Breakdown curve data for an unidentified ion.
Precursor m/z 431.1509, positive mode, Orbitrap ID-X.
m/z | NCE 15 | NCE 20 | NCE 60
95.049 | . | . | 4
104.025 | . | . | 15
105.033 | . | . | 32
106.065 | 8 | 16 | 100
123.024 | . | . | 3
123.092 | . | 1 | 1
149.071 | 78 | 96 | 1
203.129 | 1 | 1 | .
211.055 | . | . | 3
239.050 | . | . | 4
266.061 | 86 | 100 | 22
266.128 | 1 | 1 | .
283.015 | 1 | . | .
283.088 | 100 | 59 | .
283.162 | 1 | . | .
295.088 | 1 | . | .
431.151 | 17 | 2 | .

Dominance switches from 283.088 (C16H12FN2O2+) to 106.065 (C7H8N+) across the collision energy range.
Question: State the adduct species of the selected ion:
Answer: [M+H]+
Question: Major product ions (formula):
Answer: 283.088 C16H12FN2O2+; 266.061 C16H9FNO2+; 149.071 C8H9N2O+; 106.065 C7H8N+; 105.033 C7H5O+
Question: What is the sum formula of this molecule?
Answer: C24H19FN4O3
Question: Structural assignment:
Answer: c1cc(F)ccc1-c1cnc(-c2ccccc2C(=O)NCc2ccc(NC(N)=O)cc2)o1
